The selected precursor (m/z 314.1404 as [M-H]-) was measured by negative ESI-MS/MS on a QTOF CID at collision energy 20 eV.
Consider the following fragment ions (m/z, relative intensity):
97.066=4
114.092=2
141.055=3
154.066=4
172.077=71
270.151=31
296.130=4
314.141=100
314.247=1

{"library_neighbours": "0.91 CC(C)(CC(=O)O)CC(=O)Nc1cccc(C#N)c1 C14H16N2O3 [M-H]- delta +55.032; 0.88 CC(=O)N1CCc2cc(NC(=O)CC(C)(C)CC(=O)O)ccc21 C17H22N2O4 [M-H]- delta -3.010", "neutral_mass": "315.1471", "formula": "C18H21NO4", "precursor_ion": "C18H20NO4-", "fragments": "270.151 C17H20NO2-, 172.077 C11H10NO-, 97.066 C6H9O-", "neutral_losses": "CO2 (carbon dioxide) to 270.151", "rdbe": "9", "smiles": "CC(C)(CC(=O)O)CC(=O)NC(c1ccccc1)c1ccco1"}
